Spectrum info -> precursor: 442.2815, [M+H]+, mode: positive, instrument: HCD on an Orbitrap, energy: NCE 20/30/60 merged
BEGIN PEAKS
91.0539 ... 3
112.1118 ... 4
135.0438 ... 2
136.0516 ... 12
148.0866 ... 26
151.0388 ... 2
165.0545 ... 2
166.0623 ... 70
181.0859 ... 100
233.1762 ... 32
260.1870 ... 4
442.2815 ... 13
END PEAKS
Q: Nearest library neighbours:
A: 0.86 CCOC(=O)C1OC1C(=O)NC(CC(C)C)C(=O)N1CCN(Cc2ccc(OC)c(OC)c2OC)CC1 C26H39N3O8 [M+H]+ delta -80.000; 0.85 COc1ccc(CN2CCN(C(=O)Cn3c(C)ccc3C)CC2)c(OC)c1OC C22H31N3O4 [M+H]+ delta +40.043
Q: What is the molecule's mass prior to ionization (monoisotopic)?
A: 441.2740
Q: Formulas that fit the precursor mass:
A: C24H35N5O3 (+0.5 ppm), C19H38F3N5OS (-1.6 ppm), C19H36ClN9O (+2.5 ppm), C21H41F2NO4S (+4.1 ppm); 29 CHNOPSFCl formulas within 5 ppm
Q: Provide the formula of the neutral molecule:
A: C24H35N5O3
Q: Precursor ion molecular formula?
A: C24H36N5O3+
Q: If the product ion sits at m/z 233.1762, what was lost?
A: C11H15NO3
Q: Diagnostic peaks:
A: 91.0539 = benzyl/tropylium
Q: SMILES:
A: CCCN1CCN(c2ncc3c(n2)CCN(Cc2ccc(OC)c(OC)c2OC)C3)CC1
Q: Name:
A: 1-PROPYL-4-{6-[(2,3,4-TRIMETHOXYPHENYL)METHYL]-5H,6H,7H,8H-PYRIDO[4,3-D]PYRIMIDIN-2-YL}PIPERAZINE
